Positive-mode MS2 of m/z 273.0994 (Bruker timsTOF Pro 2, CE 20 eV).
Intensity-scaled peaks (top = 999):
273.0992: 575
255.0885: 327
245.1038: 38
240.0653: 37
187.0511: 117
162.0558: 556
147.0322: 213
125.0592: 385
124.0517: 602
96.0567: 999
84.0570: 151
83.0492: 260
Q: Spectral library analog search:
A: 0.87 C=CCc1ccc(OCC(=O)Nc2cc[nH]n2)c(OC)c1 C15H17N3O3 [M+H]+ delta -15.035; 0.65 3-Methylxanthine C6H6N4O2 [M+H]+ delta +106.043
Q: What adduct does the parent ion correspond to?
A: [M+H]+
Q: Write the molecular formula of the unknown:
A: C13H12N4O3
Q: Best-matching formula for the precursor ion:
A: C13H13N4O3+
Q: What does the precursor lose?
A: H2O (water) to 255.0885, CO (carbon monoxide) to 245.1038
Q: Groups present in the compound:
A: amide, methoxy, nitrile, benzene ring, pyrazole
Q: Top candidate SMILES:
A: COc1cc(C#N)ccc1OCC(=O)Nc1cc[nH]n1
